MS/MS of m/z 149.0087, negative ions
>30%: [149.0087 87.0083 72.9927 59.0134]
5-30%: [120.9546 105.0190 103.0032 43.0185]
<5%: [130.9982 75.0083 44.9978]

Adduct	[M-H]-
Neutral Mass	150.0164
Candidate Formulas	C4H6O6 (-3.1 ppm)
Formula	C4H6O6
Fragments	130.9982 C4H3O5-; 105.0190 C3H5O4-; 103.0032 C3H3O4-; 87.0083 C3H3O3-; 75.0083 C2H3O3-; 72.9927 C2HO3-; 59.0134 C2H3O2-; 43.0185 C2H3O-
Diagnostic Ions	59.0134 = acetate or sugar cross-ring ion
Class	Carbohydrates and carbohydrate conjugates
Np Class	Fatty acids > Fatty Acids and Conjugates
Smiles	C(O)(C(=O)O)C(O)C(=O)O
Name	Tartaric acid
Reported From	Punica granatum, Vitis vinifera, Tamarindus indica and 3 more
Instrument	Orbitrap ID-X
Collision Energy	20% (normalized)
